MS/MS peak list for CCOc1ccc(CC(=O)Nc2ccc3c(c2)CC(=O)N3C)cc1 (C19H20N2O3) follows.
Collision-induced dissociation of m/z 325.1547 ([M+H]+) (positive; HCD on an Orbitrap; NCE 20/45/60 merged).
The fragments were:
S [> 30 %]: 325.1541,107.0488,163.0864,135.0802 | M [5–30 %]: 135.0914 | W [≤ 5 %]: 146.0598,162.0787,106.0648,175.0866,297.1604,161.0709
